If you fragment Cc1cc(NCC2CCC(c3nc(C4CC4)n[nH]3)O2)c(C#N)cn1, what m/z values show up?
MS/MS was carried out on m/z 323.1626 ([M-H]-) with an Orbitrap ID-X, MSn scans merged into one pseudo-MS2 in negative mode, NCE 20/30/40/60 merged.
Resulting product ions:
41.9983 ... 2 / 64.0192 ... 3 / 65.0144 ... 9 / 66.0348 ... 4 / 67.0301 ... 2 / 92.0254 ... 2 / 117.0458 ... 25 / 132.0567 ... 62 / 134.0724 ... 16 / 136.0516 ... 9 / 146.0723 ... 3 / 147.0800 ... 3 / 148.0880 ... 100 / 158.0722 ... 2 / 174.0672 ... 17 / 305.1518 ... 4 / 323.1620 ... 42
